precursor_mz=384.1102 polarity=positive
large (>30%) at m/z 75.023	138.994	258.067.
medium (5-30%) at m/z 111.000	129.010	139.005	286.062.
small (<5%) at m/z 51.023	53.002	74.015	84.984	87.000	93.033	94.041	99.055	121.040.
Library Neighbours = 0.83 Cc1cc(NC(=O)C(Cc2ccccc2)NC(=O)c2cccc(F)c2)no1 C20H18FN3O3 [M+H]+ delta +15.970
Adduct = [M+H]+
Formula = C20H18ClN3O3
Fragments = 286.062 C16H13ClNO2+, 258.067 C15H13ClNO+, 138.994 C7H4ClO+, 111.000 C6H4Cl+, 99.055 C4H7N2O+, 75.023 C6H3+
Smiles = Cc1cc(NC(=O)C(Cc2ccccc2)NC(=O)c2ccccc2Cl)no1
Instrument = Orbitrap ID-X, MSn scans merged into one pseudo-MS2
Collision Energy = merged NCE 15/20/40/60
